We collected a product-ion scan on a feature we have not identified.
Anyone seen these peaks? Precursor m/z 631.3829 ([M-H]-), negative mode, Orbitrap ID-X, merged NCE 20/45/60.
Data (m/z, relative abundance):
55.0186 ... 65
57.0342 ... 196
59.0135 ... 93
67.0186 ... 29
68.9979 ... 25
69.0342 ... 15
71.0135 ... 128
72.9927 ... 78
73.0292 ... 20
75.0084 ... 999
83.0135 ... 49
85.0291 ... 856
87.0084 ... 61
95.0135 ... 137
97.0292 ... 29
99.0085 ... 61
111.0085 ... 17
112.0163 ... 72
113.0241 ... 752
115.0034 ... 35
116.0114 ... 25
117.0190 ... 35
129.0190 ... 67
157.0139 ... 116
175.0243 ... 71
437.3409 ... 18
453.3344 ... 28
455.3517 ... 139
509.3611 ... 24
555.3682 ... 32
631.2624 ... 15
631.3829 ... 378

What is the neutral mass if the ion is [M-H]-? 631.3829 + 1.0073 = 632.3902 Da.
Filtering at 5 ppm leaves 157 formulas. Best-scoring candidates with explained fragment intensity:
C30H54F2N6O4S +1.0 ppm, 100%
C29H53FN6O8 -1.1 ppm, 100%
C36H56O9 -3.6 ppm, 99%
Tie-break: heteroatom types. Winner C36H56O9 (-3.6 ppm, RDBE 9); runner-up C29H53FN6O8 needs more element kinds.
Can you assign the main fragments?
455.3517 C30H47O3-, loss of an anhydro-hexuronic acid (C6H8O6)
157.0139 C6H5O5-, loss of C30H50O4
113.0241 C5H5O3-, loss of C31H50O6; hexuronic-acid or hexose ring fragment
95.0135 C5H3O2-, loss of C31H52O7
85.0291 C4H5O2-, loss of C32H50O7
75.0084 C2H3O3-, loss of C34H52O6
71.0135 C3H3O2-, loss of C33H52O7
59.0135 C2H3O2-, loss of C34H52O7; acetate or sugar cross-ring ion
57.0342 C3H5O-, loss of C33H50O8
Fragmentation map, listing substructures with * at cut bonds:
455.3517 *OC1CCC2(C)C(CCC3(C)C2CC=C2C4CC(C)(C)CCC4(C(=O)O)CCC23C)C1(C)C
75.0084 *OC(*)C(=O)O
Confirmed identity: Calenduloside E, C36H56O9, CC1(C)CCC2(C(=O)O)CCC3(C)C(=CCC4C5(C)CCC(OC6OC(C(=O)O)C(O)C(O)C6O)C(C)(C)C5CCC43C)C2C1
Note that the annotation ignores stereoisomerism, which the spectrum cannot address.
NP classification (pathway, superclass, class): Terpenoids / Triterpenoids / Oleanane triterpenoids
Has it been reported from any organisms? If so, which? Hedera taurica, Aralia elata and 12 more
